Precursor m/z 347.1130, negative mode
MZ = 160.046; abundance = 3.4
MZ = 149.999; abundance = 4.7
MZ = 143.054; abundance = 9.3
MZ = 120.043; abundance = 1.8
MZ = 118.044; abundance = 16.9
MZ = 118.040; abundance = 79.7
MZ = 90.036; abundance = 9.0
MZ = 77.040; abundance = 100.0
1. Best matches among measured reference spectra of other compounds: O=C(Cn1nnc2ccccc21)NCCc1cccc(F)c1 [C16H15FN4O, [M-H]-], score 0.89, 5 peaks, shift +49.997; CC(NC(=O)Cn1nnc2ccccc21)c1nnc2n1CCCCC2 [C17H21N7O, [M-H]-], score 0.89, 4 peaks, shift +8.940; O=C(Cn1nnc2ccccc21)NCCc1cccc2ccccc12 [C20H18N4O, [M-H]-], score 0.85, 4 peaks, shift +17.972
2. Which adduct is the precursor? [M-H]-
3. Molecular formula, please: C17H15F3N4O
4. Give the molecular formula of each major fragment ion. 118.040 C6H4N3-; 77.040 C6H5-
5. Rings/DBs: 11
6. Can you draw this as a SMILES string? O=C(Cn1nnc2ccccc21)NCCc1ccc(C(F)(F)F)cc1
7. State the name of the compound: 2-(1H-1,2,3-benzotriazol-1-yl)-N-{2-[4-(trifluoromethyl)phenyl]ethyl}acetamide
8. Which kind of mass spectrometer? Bruker timsTOF Pro 2
9. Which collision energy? 60 eV
10. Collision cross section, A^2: 177.9
